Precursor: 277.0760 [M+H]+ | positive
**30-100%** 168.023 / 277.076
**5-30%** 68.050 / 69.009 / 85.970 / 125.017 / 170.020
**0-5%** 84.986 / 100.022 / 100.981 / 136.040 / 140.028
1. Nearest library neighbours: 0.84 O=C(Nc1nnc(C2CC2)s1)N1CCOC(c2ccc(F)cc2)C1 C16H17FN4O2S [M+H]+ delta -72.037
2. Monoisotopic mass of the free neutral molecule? 276.0681
3. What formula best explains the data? C12H12N4O2S
4. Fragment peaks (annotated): 168.023 C6H6N3OS+, 140.028 C5H6N3S+, 136.040 C7H6NO2+, 125.017 C5H5N2S+, 68.050 C4H6N+
5. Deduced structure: O=C(Nc1nnc(C2CC2)s1)c1cc(C2CC2)on1
6. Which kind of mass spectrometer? Bruker timsTOF Pro 2
7. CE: stepped 20/40/60 eV
8. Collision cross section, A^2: 164.0
